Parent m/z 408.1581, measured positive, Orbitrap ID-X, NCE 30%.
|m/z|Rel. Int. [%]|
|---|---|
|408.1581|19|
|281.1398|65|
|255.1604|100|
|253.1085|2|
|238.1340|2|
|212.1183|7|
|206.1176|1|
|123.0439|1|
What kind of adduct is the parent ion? [M+H]+
What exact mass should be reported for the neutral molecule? 407.1513
Empirical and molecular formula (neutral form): C22H22ClN5O
Interpreted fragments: 281.1398 C16H17N4O+; 255.1604 C15H19N4+; 212.1183 C13H14N3+
What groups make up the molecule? urea, benzene ring, piperazine, aryl chloride
Top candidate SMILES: Cc1ccccc1-c1ccc(N2CCN(C(=O)Nc3ccccc3Cl)CC2)nn1
